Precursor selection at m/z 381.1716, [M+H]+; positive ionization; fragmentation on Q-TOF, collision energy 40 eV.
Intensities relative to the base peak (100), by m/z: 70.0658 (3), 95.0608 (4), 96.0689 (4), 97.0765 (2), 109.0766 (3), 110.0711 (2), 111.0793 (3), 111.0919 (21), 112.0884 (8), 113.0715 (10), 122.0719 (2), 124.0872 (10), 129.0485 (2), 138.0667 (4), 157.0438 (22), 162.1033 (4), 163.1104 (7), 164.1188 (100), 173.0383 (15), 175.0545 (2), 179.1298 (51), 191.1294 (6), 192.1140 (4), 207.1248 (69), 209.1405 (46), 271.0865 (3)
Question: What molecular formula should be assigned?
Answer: C16H24N6O3S
Question: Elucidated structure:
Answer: c1c(C)nn(C)c1N1CCCC(NS(=O)(=O)c2c[nH]c(C(C)C)n2)C1=O
